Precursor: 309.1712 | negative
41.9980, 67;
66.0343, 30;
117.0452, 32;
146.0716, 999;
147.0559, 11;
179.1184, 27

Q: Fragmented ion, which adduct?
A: [M-H]-
Q: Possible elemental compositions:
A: C18H30S2 (-1.3 ppm), C15H28F2O2S (+2.2 ppm), C14H27FO6 (-2.2 ppm), C18H22N4O (-2.9 ppm), C12H27ClN4O3 (+4.2 ppm); 12 CHNOPSFCl formulas within 5 ppm
Q: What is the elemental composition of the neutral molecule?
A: C18H22N4O
Q: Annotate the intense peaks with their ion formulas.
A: 146.0716 C8H8N3-, 117.0452 C7H5N2-, 41.9980 CNO-
Q: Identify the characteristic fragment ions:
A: 41.9980 = cyanate
Q: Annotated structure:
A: n1c(CNC(=O)C(CC(C)C)n2cccc2)[nH]c2ccccc12
Q: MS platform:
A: Orbitrap ID-X
Q: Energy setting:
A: NCE 45
